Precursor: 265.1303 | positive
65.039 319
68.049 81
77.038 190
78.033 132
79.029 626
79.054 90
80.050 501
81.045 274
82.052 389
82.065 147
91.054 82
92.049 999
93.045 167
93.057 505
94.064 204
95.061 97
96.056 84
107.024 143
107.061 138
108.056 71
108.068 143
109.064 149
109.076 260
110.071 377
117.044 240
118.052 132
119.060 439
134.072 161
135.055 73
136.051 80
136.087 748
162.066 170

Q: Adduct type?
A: [M+H]+
Q: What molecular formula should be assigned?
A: C12H16N4O3
Q: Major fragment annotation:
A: 162.066 C8H8N3O+; 136.087 C7H10N3+; 119.060 C7H7N2+; 117.044 C7H5N2+; 93.045 C5H5N2+; 82.052 C4H6N2+; 81.045 C4H5N2+; 79.029 C4H3N2+
Q: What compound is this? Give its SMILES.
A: O=C(NCC1COCO1)Nc1ccc(C2CC2)nn1
Q: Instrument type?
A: Bruker timsTOF Pro 2
Q: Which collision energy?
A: 60 eV
Q: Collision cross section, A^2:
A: 160.7
